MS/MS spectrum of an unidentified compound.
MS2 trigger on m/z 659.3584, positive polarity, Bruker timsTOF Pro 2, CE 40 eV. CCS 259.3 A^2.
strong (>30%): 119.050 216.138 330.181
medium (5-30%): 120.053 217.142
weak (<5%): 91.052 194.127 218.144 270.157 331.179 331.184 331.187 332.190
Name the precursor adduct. [2M+H]+
Formula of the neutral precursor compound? C18H23N3O3
Which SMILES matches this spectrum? n1oc(COC)nc1C1CCCCCN1C(=O)c1cccc(C)c1
